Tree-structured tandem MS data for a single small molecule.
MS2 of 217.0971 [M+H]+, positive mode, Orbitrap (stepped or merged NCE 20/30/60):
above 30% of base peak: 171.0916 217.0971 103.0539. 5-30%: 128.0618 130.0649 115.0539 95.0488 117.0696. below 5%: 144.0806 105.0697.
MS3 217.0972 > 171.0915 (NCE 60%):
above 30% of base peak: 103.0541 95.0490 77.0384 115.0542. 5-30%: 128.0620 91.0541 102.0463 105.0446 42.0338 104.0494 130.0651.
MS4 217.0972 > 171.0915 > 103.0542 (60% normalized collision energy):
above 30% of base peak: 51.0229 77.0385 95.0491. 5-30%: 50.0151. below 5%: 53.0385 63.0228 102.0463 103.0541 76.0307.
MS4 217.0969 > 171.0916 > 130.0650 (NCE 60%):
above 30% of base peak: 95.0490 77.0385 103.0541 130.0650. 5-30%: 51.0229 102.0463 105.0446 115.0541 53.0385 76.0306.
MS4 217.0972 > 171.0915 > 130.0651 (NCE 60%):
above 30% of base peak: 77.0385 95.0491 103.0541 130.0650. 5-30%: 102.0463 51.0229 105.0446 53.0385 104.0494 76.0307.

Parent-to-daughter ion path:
C12H13N2O2+ -(CH2O2)-> C11H11N2+ -(C2H3N)-> C9H8N+
C12H13N2O2+ -(CH2O2)-> C11H11N2+ -(C2H3N)-> C9H8N+
Top-ranked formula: C12H12N2O2. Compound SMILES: Cc1nn(CC(=O)O)cc1-c1ccccc1. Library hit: 2-(3-methyl-4-phenyl-1H-pyrazol-1-yl)acetic acid.
